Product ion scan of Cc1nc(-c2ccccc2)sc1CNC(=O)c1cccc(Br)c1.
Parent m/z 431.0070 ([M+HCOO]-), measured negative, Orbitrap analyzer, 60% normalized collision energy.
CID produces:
* 78.918,100 = Br-
* 70.995,69
* 41.998,21 = CNO-
* 197.955,13 = C7H5BrNO-
* 44.998,12
* 174.038,10 = C10H8NS-
* 126.001,9
